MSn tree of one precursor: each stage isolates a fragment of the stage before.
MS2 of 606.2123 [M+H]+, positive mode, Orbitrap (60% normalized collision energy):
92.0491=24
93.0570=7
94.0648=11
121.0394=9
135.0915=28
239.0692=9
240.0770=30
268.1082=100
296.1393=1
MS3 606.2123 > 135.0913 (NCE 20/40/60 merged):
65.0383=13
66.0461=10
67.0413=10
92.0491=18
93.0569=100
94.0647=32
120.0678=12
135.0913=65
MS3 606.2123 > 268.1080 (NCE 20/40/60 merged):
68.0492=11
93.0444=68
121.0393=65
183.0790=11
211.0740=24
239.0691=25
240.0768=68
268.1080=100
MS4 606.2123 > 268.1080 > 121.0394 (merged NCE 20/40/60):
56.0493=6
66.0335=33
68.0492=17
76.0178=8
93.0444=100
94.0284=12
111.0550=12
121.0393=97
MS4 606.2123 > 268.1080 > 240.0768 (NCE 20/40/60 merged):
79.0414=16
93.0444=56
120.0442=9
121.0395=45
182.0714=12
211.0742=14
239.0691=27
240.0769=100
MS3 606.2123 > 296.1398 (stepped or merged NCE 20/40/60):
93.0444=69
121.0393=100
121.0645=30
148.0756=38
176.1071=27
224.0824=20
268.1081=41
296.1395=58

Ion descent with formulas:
C32H28F4N5O3+ -(C24H17F4N3O3)-> C8H11N2+
C32H28F4N5O3+ -(C17H14F4N2O)-> C15H14N3O2+ -(C2H4)-> C13H10N3O2+
C32H28F4N5O3+ -(C15H10F4N2O)-> C17H18N3O2+
Which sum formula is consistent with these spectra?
C32H27F4N5O3
Structure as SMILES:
CCOc1ccc(-n2c(C(C)N(Cc3cccnc3)C(=O)Cc3ccc(F)c(C(F)(F)F)c3)nc3ncccc3c2=O)cc1
